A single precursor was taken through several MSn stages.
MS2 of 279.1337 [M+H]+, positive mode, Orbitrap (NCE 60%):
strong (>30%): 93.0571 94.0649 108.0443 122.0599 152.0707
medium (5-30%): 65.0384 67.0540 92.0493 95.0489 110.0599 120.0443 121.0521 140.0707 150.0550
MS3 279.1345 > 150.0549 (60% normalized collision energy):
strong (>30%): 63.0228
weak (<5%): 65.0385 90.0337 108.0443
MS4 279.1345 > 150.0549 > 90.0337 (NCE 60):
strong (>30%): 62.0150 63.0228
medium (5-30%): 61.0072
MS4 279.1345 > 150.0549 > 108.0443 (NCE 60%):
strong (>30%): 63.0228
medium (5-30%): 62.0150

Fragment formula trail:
C14H19N2O4+ -(C6H11NO2)-> C8H8NO2+ -(C2H4O2)-> C6H4N+
C14H19N2O4+ -(C6H11NO2)-> C8H8NO2+ -(C2H2O)-> C6H6NO+
formula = C14H18N2O4
smiles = COCc1cncc(C(=O)N2CCCC(C(=O)O)C2)c1
